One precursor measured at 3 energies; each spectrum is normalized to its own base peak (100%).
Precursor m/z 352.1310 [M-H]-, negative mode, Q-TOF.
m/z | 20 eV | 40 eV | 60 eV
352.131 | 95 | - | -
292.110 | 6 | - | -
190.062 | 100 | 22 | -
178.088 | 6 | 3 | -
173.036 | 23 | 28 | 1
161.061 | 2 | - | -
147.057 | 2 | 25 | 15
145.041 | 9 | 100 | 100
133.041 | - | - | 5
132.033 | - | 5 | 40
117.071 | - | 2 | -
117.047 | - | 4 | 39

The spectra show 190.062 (C9H8N3O2-) as the strongest signal at low energy, with 145.041 (C8H5N2O-) taking its place at high energy.
{"formula": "C19H19N3O4", "smiles": "Cc1ccccc1C(CC(=O)O)NC(=O)Cn1c(=O)[nH]c2ccccc21", "name": "3-(2-methylphenyl)-3-[2-(2-oxo-2,3-dihydro-1H-1,3-benzodiazol-1-yl)acetamido]propanoic acid"}
